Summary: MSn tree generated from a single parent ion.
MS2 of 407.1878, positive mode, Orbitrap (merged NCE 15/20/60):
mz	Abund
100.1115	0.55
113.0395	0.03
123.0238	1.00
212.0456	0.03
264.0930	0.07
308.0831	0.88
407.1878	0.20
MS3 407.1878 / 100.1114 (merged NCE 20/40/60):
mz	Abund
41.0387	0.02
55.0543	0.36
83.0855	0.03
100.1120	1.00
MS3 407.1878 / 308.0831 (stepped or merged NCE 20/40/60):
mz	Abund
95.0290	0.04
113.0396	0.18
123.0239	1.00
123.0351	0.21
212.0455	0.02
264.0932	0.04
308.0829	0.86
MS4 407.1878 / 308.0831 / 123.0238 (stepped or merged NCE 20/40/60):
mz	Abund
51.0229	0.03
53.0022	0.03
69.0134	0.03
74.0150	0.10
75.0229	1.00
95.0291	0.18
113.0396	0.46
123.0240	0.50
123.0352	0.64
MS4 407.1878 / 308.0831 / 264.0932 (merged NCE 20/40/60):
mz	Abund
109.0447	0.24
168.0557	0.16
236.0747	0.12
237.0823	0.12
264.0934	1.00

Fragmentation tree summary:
C23H24FN4O2+, minus C17H10FN3O2 gives C6H14N+
C23H24FN4O2+, minus C6H13N gives C17H11FN3O2+, minus C10H7N3O gives C7H4FO+
C23H24FN4O2+, minus C6H13N gives C17H11FN3O2+, minus CO2 gives C16H11FN3+
Question: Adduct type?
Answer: [M+H]+
Question: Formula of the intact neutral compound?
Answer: C23H23FN4O2
Question: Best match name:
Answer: N-[4-(azepan-1-ylcarbonyl)-1-phenyl-1H-pyrazol-5-yl]-3-fluorobenzamide
Question: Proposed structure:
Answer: O=C(Nc1c(C(=O)N2CCCCCC2)cnn1-c1ccccc1)c1cccc(F)c1
